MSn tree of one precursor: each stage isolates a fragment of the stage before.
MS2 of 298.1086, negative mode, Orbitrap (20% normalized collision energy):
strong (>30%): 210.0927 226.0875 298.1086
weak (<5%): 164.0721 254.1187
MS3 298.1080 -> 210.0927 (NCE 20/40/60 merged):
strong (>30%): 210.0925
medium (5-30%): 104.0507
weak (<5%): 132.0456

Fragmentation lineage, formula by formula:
C17H16NO4- -(C3H4O3)-> C14H12NO-
ADDUCT	[M-H]-
FORMULA	C17H17NO4
SMILES	CCOc1ccc(C(=O)NCc2cccc(C(=O)O)c2)cc1
